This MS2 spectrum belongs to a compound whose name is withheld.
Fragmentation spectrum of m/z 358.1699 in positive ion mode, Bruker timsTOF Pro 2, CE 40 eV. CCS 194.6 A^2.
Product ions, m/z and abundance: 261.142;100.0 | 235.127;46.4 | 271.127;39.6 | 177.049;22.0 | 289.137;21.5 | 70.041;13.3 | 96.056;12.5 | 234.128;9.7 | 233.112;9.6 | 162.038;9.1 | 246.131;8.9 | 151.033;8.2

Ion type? [M+H]+
From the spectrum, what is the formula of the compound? C18H23N5OS
In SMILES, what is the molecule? CC(C(=O)Nc1sc2c(c1C#N)CCC(C(C)(C)C)C2)n1cncn1
